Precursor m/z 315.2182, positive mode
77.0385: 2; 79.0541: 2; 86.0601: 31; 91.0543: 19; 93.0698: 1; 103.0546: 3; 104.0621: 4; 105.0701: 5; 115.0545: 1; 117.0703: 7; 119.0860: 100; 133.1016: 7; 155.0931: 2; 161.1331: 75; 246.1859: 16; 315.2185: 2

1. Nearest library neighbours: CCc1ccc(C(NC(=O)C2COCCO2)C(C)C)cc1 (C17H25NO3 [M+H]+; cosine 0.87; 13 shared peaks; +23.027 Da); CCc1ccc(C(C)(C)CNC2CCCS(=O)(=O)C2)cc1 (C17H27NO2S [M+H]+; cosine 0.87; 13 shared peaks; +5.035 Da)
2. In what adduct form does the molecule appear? [M+H]+
3. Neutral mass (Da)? 314.2107
4. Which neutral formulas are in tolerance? C18H26N4O (+0.8 ppm), C15H27FN4O2 (-2.8 ppm), C16H31N2O2P (-4.4 ppm), C11H23FN10 (+5.7 ppm), C10H27FN6O4 (+10.0 ppm); 15 CHNOPSFCl formulas within 10 ppm
5. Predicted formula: C18H26N4O
6. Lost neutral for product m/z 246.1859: C2H3N3
7. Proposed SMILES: CCc1ccc(C(NC(=O)CCCn2cncn2)C(C)C)cc1
8. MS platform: Bruker timsTOF Pro 2
9. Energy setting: 20/40/60 eV combined
10. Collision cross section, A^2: 172.5
